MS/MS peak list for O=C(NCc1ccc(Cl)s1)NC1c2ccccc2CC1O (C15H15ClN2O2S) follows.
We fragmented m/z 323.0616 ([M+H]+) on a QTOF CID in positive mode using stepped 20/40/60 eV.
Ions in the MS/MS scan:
191.0037 10 C6H8ClN2OS+
133.0650 100 C9H9O+
130.9723 31 C5H4ClS+
115.0540 11 C9H7+
105.0700 30 C8H9+
79.0543 11 C6H7+
77.0385 8 C6H5+
Collision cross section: 167.2
